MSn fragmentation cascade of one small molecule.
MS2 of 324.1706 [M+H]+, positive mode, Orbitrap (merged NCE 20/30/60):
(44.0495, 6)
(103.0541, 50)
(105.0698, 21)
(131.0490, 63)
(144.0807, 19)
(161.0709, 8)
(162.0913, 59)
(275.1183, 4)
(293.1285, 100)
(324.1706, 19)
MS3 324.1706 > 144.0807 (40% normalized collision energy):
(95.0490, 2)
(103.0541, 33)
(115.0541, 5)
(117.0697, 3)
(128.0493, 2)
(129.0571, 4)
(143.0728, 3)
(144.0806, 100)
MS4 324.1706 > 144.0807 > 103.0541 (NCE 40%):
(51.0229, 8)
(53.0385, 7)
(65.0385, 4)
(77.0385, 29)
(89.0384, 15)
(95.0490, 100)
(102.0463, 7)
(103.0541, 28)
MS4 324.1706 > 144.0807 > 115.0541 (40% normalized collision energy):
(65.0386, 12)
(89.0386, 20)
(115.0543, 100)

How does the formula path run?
C19H22N3O2+ -(C9H12N2O2)-> C10H10N+ -(C2H3N)-> C8H7+
C19H22N3O2+ -(C9H12N2O2)-> C10H10N+ -(CH3N)-> C9H7+
Question: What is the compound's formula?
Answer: C19H21N3O2
Question: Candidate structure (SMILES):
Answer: CNCCc1ccccc1C(=O)Nc1ccc2c(c1)CCC(=O)N2
